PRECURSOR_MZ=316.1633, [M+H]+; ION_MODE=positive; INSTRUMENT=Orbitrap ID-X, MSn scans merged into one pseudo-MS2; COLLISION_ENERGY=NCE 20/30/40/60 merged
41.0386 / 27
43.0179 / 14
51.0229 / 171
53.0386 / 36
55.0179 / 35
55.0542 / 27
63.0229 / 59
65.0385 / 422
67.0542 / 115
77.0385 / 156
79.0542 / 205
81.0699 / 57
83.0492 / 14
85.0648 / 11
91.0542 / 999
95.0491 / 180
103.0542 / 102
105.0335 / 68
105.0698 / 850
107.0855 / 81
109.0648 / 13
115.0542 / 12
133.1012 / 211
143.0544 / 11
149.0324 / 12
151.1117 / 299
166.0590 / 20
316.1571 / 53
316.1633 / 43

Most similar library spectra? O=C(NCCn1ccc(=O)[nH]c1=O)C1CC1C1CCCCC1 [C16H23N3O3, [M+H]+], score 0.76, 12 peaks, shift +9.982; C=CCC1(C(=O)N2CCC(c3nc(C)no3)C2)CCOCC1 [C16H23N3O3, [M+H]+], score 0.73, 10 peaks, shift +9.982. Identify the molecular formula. C15H20F3N3O. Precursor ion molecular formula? C15H21F3N3O+. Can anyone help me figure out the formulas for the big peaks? 151.1117 C10H15O+; 133.1012 C10H13+; 105.0698 C8H9+; 95.0491 C6H7O+; 91.0542 C7H7+; 79.0542 C6H7+; 65.0385 C5H5+; 51.0229 C4H3+. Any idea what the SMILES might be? O=C(NCc1ncc(C(F)(F)F)[nH]1)C1CC1C1CCCCC1.
